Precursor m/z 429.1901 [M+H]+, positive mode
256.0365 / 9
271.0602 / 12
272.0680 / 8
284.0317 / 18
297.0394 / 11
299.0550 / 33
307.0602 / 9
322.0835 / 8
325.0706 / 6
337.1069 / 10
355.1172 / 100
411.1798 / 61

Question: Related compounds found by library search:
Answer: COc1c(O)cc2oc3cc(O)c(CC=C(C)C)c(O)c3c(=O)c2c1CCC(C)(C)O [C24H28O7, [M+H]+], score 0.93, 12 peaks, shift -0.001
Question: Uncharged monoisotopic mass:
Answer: 428.1835
Question: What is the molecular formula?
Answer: C24H28O7
Question: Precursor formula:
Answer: C24H29O7+
Question: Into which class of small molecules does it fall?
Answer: Benzopyrans
Question: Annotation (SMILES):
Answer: COc1c(O)cc2oc3cc(O)c(CCC(C)(C)O)c(O)c3c(=O)c2c1CC=C(C)C
Question: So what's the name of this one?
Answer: Cratoxylone
Question: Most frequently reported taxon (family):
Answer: Clusiaceae
Question: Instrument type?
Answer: Orbitrap ID-X, MSn scans merged into one pseudo-MS2
Question: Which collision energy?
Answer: NCE 15/20/40/60 merged
